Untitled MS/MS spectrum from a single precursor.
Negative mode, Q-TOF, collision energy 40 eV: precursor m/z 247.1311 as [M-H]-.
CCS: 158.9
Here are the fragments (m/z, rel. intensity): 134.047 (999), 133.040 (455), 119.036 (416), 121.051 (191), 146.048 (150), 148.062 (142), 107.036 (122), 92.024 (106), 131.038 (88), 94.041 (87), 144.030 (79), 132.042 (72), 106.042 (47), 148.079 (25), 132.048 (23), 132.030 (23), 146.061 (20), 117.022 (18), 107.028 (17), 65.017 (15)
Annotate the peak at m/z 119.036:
C5H3N4-
Formula:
C11H16N6O
Notes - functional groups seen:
amide; imidazole; pyrimidine
What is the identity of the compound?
2-(6-amino-9H-purin-9-yl)-N-(butan-2-yl)acetamide
Connectivity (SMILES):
C(C)C(C)NC(=O)Cn1cnc2c(N)ncnc21
